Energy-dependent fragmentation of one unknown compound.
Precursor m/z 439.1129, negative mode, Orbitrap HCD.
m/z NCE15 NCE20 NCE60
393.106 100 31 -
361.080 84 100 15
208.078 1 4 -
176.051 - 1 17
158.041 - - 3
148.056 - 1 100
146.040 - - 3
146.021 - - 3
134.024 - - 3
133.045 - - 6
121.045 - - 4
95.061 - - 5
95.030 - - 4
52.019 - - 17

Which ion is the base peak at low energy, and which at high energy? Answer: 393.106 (C19H16F3N2O4-) and 148.056 (C9H7FN-), respectively.
ADDUCT: [M+HCOO]-
FRAGMENTS: 393.106 C19H16F3N2O4-, 361.080 C18H12F3N2O3-, 148.056 C9H7FN-, 52.019 C3H2N-
FORMULA: C19H17F3N2O4
SMILES: FC(F)Oc1cccc(NC(=O)C2c3cc(F)ccc3CCN2C(=O)OC)c1
